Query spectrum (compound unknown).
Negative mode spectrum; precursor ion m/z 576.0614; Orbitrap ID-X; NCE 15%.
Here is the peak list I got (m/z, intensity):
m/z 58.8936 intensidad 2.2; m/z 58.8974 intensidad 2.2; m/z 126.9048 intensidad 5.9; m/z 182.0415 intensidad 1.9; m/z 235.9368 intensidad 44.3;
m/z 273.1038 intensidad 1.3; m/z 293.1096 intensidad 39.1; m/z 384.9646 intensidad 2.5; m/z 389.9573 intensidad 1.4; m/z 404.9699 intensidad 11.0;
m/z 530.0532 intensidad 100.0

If [M+HCOO]- is correct, the neutral compound is 576.0614 - 44.9982 = 531.0632 Da.
Elemental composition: C21H21F3IN3O2, +0.3 ppm, RDBE 11.
The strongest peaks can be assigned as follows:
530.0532 C21H20F3IN3O2-, loss of formic acid from the adduct (CH2O2)
235.9368 C6H4FIN-, loss of C16H18F2N2O4
126.9048 I-, loss of C22H22F3N3O4; iodide
Answer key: Cobimetinib (C21H21F3IN3O2); SMILES C(=O)(c1ccc(F)c(F)c1Nc1ccc(I)cc1F)N1CC(O)(C2CCCCN2)C1
